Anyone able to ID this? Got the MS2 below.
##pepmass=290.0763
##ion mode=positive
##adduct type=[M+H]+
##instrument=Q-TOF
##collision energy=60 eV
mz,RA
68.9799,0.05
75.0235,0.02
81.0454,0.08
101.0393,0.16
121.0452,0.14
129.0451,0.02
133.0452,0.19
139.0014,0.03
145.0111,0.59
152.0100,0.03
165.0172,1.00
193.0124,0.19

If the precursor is [M+H]+, then M = 290.0763 - 1.0073 = 289.0690 Da.
Searched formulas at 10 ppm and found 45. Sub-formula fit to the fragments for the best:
C6H14ClF2N7S +0.8 ppm, 99%
C14H12FN3OS +1.8 ppm, 100%
C11H13F2N3O2S -2.2 ppm, 100%
C12H17FNO2PS -3.9 ppm, 100%
C7H9F2N9S +7.1 ppm, 100%
Although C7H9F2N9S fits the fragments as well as C14H12FN3OS does, the formula is C14H12FN3OS (+1.8 ppm, RDBE 10).
Annotated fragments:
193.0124 C10H6FOS+, loss of C4H7N3
165.0172 C9H6FS+, loss of C5H7N3O
145.0111 C9H5S+, loss of C5H8FN3O
Fragment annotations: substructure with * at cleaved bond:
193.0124 *C(=O)c1sc2cccc(F)c2c1C
165.0172 *c1sc2cccc(F)c2c1C
145.0111 *c1sc2cccc(*)c2c1C
In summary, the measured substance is n1cc[nH]c1CNC(=O)c1sc2cccc(F)c2c1C, of composition C14H12FN3OS.
